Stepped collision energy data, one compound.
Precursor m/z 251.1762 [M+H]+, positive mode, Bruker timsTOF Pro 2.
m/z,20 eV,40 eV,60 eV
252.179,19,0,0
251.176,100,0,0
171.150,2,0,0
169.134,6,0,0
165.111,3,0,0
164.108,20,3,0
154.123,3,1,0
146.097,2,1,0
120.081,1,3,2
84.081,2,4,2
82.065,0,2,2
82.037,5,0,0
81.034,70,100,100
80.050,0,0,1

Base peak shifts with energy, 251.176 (C14H23N2O2+) first, then 81.034 (C5H5O+) at the top of the ramp.
Fragments	164.108 C10H14NO+, 81.034 C5H5O+
Formula	C14H22N2O2
Smiles	CC(C)C(=O)NC1CCCN(Cc2ccco2)C1
